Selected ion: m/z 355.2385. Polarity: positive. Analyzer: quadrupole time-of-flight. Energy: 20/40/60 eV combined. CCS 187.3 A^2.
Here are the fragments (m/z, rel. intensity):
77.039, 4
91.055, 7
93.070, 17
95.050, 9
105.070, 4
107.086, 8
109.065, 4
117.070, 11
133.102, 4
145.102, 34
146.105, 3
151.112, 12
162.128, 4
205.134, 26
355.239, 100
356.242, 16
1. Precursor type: [M+H]+
2. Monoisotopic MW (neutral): 354.2307
3. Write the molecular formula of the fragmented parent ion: C22H31N2O2+
4. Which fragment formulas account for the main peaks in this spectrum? 205.134 C12H17N2O+; 151.112 C10H15O+; 145.102 C11H13+; 117.070 C9H9+; 93.070 C7H9+
5. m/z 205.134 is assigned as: C12H17N2O+
6. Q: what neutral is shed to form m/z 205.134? C10H14O
7. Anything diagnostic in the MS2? 91.055 = benzyl/tropylium; 77.039 = phenyl
8. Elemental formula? C22H30N2O2
9. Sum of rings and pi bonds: 9
10. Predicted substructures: alcohol, urea, benzene ring
11. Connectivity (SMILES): O=C(NCCC1Cc2ccccc2C1)NC12CC3CC(CC(O)(C3)C1)C2
12. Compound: 3-[2-(2,3-dihydro-1H-inden-2-yl)ethyl]-1-(3-hydroxyadamantan-1-yl)urea
